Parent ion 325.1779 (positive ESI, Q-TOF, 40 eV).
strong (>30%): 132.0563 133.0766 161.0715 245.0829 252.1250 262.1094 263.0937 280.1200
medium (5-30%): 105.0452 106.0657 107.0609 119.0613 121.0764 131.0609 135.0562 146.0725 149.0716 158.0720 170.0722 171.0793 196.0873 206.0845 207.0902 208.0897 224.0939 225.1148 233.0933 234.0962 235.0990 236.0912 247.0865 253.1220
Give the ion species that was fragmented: [M+H]+
Determine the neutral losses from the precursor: C2H7N (dimethylamine or ethylamine) to 280.1200
Neutral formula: C17H20N6O
Contained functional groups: amide, nitrile, pyridine, piperidine, pyrazole
Deduced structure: CN(C)C(=O)c1c[nH]nc1C1CCCN(c2cccnc2C#N)C1
